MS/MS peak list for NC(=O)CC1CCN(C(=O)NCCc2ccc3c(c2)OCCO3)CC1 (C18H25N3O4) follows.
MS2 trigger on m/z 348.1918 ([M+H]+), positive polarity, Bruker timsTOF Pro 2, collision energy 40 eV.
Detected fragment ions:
dominant (above 30% of base peak): m/z 82.066; 126.092
intermediate (5-30%): m/z 81.071; 83.050; 84.082; 109.066; 124.077; 143.119; 152.072; 163.076; 169.098
minor (below 5%): m/z 83.087; 91.056; 95.050
Ion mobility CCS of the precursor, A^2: 178.9
